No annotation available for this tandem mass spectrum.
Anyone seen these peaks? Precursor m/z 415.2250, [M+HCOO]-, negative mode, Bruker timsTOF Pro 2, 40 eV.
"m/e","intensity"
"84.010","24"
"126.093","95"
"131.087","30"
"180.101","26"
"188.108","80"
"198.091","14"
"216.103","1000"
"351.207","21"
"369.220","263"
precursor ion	C23H31N2O5-
neutral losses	CH2O2 (formic acid from the adduct) to 369.220
formula	C22H30N2O3
rdbe	9
smiles	O=C(CCC1CCC1)NC1CN(C(=O)c2cccc3c2CCCC3)CC1O
